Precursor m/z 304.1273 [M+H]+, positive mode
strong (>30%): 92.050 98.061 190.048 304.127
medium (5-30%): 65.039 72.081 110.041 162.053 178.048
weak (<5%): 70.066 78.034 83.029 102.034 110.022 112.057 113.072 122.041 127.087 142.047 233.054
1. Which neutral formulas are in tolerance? C8H22FN5O2S2 (+0.4 ppm), C9H22ClN3O6 (+1.0 ppm), C13H16F3N3O2 (+1.9 ppm), C9H23FN3O3PS (+6.1 ppm), C10H20F3N3O2S (-9.3 ppm); 33 CHNOPSFCl formulas within 10 ppm
2. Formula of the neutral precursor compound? C13H16F3N3O2
3. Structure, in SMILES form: O=C(NCc1cccnc1OCC(F)(F)F)N1CCCC1
4. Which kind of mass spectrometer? Bruker timsTOF Pro 2
5. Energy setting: stepped 20/40/60 eV
6. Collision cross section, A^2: 162.5
